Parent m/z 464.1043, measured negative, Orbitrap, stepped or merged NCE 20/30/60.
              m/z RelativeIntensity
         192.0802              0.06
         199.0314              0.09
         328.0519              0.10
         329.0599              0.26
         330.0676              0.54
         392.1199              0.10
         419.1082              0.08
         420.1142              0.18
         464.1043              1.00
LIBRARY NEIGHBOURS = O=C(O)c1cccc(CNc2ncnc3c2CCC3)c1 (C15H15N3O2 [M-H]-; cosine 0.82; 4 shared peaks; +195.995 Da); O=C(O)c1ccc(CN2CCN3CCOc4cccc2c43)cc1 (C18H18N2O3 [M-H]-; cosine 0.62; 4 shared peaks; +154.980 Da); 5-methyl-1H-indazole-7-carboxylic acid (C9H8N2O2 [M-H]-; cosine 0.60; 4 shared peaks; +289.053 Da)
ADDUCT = [M-H]-
FORMULA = C29H20ClNO3
FRAGMENTS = 420.1142 C28H19ClNO-; 392.1199 C27H19ClN-; 330.0676 C21H13ClNO-
NEUTRAL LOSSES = CO2 (carbon dioxide) to 420.1142
SMILES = c1(C(=C2C(=O)N(Cc3cccc(C(=O)O)c3)c3ccccc32)c2ccccc2)ccc(Cl)cc1
